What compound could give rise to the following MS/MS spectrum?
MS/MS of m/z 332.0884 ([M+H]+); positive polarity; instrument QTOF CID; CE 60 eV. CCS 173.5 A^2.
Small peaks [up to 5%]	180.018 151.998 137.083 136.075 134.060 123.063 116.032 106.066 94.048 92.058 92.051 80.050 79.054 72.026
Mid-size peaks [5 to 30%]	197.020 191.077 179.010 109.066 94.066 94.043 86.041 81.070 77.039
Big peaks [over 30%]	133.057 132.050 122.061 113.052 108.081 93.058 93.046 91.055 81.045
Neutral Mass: 331.0802
Precursor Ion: C13H16F2N3O3S+
Fragments: 179.010 C5H5F2N2OS+; 133.057 C5H7F2N2+; 108.081 C7H10N+; 93.058 C6H7N+; 81.070 C6H9+
Formula: C13H15F2N3O3S
Rdbe: 7
Groups: phenol; aniline nitrogen; sulfonamide; benzene ring; pyrazole
Smiles: O=S(=O)(Nc1cc(CC)ccc1O)c1cnn(CC(F)F)c1
